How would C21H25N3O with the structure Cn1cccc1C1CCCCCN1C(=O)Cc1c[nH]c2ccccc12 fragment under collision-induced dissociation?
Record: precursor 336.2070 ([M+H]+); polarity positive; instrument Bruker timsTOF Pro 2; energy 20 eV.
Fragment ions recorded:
> 30 %: 162.128. 5–30 %: 98.097 / 130.066 / 255.149 / 336.206. ≤ 5 %: 84.081 / 94.065 / 241.134.
CCS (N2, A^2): 174.9
